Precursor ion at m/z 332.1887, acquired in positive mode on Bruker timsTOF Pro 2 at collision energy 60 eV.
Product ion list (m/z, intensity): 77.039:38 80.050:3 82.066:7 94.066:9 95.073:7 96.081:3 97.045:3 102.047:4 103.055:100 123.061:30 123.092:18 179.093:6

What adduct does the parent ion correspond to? [M+H]+
Determine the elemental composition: C17H22FN5O
Inferred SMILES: CNC(=O)c1nc(C2CCN(C(C)c3ccccc3F)CC2)n[nH]1
